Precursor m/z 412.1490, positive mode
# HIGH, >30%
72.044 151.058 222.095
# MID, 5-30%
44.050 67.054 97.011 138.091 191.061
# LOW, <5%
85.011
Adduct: [M+H]+
Candidate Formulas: C22H22FN3O2S (+0.1 ppm), C15H22FN9S2 (-1.6 ppm), C11H25ClF3N7O2S (-3.4 ppm); 78 CHNOPSFCl formulas within 5 ppm
Formula: C22H22FN3O2S
Smiles: n1nc(-c2ccc(F)cc2)ccc1OCCNC(=O)C1(c2cccs2)CCCC1
Instrument: Orbitrap ID-X
Collision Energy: NCE 60
